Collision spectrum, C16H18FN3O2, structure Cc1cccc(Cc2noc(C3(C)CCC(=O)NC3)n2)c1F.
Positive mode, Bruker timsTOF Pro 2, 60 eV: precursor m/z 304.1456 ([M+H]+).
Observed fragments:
77.039 42 C6H5+
97.045 7 C6H6F+
98.061 13 C5H8NO+
103.055 36 C8H7+
123.061 100 C8H8F+
135.048 11
150.062 11
CCS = 167.3
